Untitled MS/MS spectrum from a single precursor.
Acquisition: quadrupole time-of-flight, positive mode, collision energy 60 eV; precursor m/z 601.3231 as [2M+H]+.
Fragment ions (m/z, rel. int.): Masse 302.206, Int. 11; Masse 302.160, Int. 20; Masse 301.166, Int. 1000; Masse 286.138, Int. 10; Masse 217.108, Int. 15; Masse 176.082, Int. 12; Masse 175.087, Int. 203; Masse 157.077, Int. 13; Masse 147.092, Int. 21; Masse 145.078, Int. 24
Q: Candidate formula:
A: C16H20N4O2
Q: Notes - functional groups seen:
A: lactam; aniline nitrogen; benzene ring
Q: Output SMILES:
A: CC(C)(C)c1nc(CNc2ccc3c(c2)CCNC3=O)no1
Q: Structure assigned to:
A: 6-{[(5-tert-butyl-1,2,4-oxadiazol-3-yl)methyl]amino}-1,2,3,4-tetrahydroisoquinolin-1-one
